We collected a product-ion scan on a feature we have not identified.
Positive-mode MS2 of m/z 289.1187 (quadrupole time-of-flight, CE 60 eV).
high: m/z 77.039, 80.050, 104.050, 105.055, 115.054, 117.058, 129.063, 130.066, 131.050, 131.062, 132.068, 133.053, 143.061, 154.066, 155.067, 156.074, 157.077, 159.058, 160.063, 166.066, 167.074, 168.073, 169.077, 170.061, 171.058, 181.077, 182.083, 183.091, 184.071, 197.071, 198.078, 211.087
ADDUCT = [M+H]+
NEUTRAL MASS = 288.1110
PRECURSOR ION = C15H17N2O4+
DIAGNOSTIC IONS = 77.039 = phenyl
FORMULA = C15H16N2O4
RDBE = 9
SMILES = C1CC(C(=O)O)C(c2ccnn2-c2ccccc2OC)O1
